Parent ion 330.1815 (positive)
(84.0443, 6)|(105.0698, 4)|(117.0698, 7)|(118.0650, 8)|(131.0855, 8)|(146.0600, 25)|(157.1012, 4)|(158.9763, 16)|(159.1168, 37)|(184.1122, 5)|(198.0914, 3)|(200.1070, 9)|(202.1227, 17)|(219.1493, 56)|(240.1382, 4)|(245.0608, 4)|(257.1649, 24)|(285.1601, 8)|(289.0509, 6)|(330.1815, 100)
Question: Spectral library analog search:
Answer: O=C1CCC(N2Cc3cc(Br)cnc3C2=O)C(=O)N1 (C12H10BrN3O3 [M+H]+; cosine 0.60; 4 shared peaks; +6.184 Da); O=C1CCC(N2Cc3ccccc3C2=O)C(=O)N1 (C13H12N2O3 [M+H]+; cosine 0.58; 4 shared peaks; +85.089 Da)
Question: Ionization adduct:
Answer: [M+H]+
Question: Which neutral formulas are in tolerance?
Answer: C18H23N3O3 (+0.9 ppm), C15H30ClF2NS (-4.0 ppm), C16H28NO4P (-4.2 ppm); 18 CHNOPSFCl formulas within 5 ppm
Question: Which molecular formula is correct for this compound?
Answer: C18H23N3O3
Question: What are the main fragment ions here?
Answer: 219.1493 C13H19N2O+; 159.1168 C12H15+; 146.0600 C9H8NO+
Question: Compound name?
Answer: Lenalidomide-C5-NH2
Question: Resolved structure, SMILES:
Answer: NCCCCCc1cccc2c1CN(C1CCC(=O)NC1=O)C2=O
Question: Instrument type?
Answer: Orbitrap ID-X
Question: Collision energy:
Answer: NCE 20/30/45/60 merged
